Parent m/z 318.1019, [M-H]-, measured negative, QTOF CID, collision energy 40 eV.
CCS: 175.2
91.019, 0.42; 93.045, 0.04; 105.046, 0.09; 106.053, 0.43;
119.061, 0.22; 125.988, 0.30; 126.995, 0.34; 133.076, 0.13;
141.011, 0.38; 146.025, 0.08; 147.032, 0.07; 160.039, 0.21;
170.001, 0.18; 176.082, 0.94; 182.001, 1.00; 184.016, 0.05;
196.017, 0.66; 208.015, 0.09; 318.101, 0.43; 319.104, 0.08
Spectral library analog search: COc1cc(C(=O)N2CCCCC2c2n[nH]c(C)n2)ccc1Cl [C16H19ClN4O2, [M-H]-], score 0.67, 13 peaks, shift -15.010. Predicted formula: C16H18ClN3O2. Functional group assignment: amide; methoxy; benzene ring; piperidine; pyrazole; aryl chloride. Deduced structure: COc1cc(C(=O)N2CCCCC2c2cn[nH]c2)ccc1Cl. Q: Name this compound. 1-(4-chloro-3-methoxybenzoyl)-2-(1H-pyrazol-4-yl)piperidine.
